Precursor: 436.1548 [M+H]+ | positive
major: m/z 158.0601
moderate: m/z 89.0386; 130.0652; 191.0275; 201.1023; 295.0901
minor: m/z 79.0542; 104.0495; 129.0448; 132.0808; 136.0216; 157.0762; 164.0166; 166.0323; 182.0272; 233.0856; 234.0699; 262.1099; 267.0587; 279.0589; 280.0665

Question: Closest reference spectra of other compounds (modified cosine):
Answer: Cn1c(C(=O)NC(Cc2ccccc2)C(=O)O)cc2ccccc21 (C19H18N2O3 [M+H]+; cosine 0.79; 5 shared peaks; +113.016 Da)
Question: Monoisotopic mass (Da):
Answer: 435.1477
Question: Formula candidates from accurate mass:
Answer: C21H21N7O2S (-0.5 ppm), C18H27F6NS2 (-3.2 ppm), C21H18FN7O3 (+4.6 ppm); 96 CHNOPSFCl formulas within 5 ppm
Question: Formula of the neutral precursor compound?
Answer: C21H21N7O2S
Question: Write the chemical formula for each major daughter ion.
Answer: 201.1023 C12H13N2O+; 158.0601 C10H8NO+; 136.0216 C7H6NS+; 130.0652 C9H8N+
Question: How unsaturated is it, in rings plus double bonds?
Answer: 15
Question: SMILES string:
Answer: Cn1c(C(=O)NCCNC(=O)c2c(-n3cnnn3)sc3c2CCC3)cc2ccccc21
Question: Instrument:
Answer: Orbitrap ID-X
Question: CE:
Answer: 60% (normalized)
